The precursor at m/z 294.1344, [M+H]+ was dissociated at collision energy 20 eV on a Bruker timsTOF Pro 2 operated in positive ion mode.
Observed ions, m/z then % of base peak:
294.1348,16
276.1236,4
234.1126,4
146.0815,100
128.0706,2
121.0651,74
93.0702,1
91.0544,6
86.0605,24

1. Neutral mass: 293.1263
2. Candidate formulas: C15H19NO5 (+2.7 ppm), C10H20ClF4N3 (-3.6 ppm), C10H19F4NO4 (+7.2 ppm); 23 CHNOPSFCl formulas within 10 ppm
3. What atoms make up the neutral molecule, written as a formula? C15H19NO5
4. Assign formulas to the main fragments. 234.1126 C13H16NO3+, 146.0815 C6H12NO3+, 121.0651 C8H9O+, 91.0544 C7H7+, 86.0605 C4H8NO+
5. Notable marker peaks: 91.0544 = benzyl/tropylium
6. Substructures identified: carboxylic acid; amide; methoxy; benzene ring; morpholine
7. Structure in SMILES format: COc1ccccc1CC(=O)N1CCOCC1CC(=O)O
